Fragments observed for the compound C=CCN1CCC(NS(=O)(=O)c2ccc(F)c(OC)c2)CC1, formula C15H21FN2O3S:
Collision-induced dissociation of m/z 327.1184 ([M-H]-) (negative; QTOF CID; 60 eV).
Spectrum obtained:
HIGH [>30%]: 110.017, 124.033, 125.040, 127.020
MID [5-30%]: 63.963, 89.002, 111.028, 125.029, 188.990, 189.002, 199.982, 213.998, 230.029
LOW [<5%]: 102.038, 126.011, 150.035, 174.983, 174.987, 204.013
CCS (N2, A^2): 179.5
